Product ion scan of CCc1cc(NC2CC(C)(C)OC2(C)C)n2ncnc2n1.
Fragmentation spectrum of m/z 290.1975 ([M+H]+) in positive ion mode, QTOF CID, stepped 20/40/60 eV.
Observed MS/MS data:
Abundant (above 30% of base peak): 290.198 [C15H24N5O+], 164.094 [C7H10N5+]
Less abundant (5-30%): 234.135 [C11H16N5O+], 232.156 [C12H18N5+], 123.067, 163.097, 109.102 [C8H13+]
Low abundance (below 5%): 272.187 [C15H22N5+], 122.072, 148.075, 127.112 [C8H15O+], 96.056, 95.036, 191.117, 216.124 [C11H14N5+]
